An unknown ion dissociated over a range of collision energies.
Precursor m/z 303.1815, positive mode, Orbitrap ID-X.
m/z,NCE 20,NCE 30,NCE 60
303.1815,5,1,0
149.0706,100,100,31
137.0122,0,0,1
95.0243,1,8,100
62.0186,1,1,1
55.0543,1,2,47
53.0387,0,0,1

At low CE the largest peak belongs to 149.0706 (C8H9N2O+); by high CE, 95.0243 (C4H3N2O+) is largest.
1. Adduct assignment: [M+H]+
2. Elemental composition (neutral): C16H22N4O2
3. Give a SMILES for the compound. C1CCC1n1cc(C(=O)N2CCCC3C(=O)N(C)CC32)cn1
